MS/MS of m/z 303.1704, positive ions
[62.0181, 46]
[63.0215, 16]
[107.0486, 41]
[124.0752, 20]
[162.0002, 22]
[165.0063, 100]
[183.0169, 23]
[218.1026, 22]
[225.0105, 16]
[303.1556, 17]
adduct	[M+H]+
candidate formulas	C8H24FN6O3P (-0.1 ppm), C17H22N2O3 (+0.3 ppm), C14H26ClF3O (+2.3 ppm), C11H23N6O2P (+3.7 ppm); 12 CHNOPSFCl formulas within 5 ppm
formula	C17H22N2O3
precursor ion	C17H23N2O3+
fragments	124.0752 C7H10NO+; 107.0486 C7H7O+
smiles	c1cc(C(O)CCNC(=O)NCCCc2ccccc2)co1
instrument	Orbitrap ID-X
collision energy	NCE 30
